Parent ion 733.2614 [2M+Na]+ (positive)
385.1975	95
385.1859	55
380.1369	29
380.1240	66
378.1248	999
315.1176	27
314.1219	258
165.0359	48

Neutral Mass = 355.1354
Formula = C19H21N3O2S
Fragments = 378.1248 C19H21N3NaO2S+
Instrument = Bruker timsTOF Pro 2
Collision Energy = 40 eV
Ccs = 274.9
